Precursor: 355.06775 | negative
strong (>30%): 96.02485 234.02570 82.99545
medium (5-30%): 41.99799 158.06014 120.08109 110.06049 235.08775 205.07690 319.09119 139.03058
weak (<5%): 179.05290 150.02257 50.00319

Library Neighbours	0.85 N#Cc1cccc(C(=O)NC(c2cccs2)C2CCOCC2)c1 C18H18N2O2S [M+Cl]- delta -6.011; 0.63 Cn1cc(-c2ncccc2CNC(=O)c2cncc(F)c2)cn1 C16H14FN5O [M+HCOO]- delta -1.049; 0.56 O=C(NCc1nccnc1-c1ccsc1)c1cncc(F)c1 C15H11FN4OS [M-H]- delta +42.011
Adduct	[M+Cl]-
Candidate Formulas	C19H16N2OS (0.0 ppm), C11H12N8O4 (+0.6 ppm), C8H21FN4O4S2 (-1.5 ppm), C16H17FN2O2S (-3.5 ppm), C13H19Cl2FN4 (+4.0 ppm); 32 CHNOPSFCl formulas within 5 ppm
Formula	C16H17FN2O2S
Rdbe	9
Smiles	O=C(NC(c1cccs1)C1CCOCC1)c1cncc(F)c1
Instrument	Orbitrap ID-X
Collision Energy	60% (normalized)
